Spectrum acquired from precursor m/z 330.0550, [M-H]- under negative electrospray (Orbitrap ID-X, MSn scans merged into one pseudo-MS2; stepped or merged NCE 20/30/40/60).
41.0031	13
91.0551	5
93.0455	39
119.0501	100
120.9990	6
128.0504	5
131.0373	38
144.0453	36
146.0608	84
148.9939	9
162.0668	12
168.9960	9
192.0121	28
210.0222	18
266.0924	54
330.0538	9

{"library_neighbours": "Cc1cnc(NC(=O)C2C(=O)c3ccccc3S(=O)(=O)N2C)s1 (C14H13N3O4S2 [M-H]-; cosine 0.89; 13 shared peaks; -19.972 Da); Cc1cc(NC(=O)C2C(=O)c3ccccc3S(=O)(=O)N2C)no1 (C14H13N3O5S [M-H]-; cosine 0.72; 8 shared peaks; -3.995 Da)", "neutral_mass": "331.0627", "formula": "C15H13N3O4S", "rdbe": "11", "groups": "amide, sulfonamide, benzene ring, pyridine", "name": "piroxicam", "smiles": "CN1C(C(=O)Nc2ccccn2)=C(O)c2ccccc2S1(=O)=O"}
